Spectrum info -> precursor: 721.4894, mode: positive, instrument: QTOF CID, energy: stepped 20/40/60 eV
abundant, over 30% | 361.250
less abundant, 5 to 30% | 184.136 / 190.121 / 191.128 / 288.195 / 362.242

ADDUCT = [2M+H]+
NEUTRAL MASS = 360.2413
FORMULA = C21H32N2O3
RDBE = 7
SMILES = CCC1CC(C(=O)N(C)CC2OCCN(C)C2c2ccccc2)CCO1
